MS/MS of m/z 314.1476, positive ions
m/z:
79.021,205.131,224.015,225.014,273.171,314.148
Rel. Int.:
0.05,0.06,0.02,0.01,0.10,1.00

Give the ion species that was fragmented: [M+Na]+
Candidate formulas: C15H21N3O3 (+0.3 ppm), C12H22FN3O4 (-3.6 ppm), C9H22N7O2P (+3.8 ppm), C10H21F4N3O2 (+4.8 ppm); 7 CHNOPSFCl formulas within 5 ppm
Based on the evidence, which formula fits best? C15H21N3O3
Write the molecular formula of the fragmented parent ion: C15H21N3NaO3+
Major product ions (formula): 205.131 C10H18N2NaO+
Please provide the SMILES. C1CCC(CN(C(C)=O)C2CC2)N1C(=O)Cc1ccon1
Instrument: Orbitrap ID-X
Energy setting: NCE 20%
